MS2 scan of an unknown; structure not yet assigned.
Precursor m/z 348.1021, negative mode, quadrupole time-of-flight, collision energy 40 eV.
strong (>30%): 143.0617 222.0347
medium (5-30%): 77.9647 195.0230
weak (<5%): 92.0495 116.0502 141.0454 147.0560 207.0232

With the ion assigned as [M-H]-, the free molecule has mass 348.1021 + 1.0073 = 349.1094.
Against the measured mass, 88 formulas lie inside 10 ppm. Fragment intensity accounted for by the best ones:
C16H19N3O4S -0.7 ppm, 100%
C12H23F3NO3PS +1.5 ppm, 99%
C11H20ClN7O2S +1.7 ppm, 100%
C10H20N7O3PS +2.2 ppm, 100%
Fragment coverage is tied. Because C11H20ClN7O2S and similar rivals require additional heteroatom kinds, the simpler C16H19N3O4S is chosen (-0.7 ppm; RDBE 9).
Fragments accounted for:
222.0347 C9H8N3O2S-, loss of C7H10O2
207.0232 C9H7N2O2S-, loss of C7H11NO2
143.0617 C9H7N2-, loss of C7H11NO4S
141.0454 C9H5N2-, loss of C7H13NO4S
77.9647 NO2S-, loss of C16H18N2O2
All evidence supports C16H19N3O4S with the connectivity CC1(C(=O)O)CCCC1NS(=O)(=O)c1cnn(-c2ccccc2)c1.
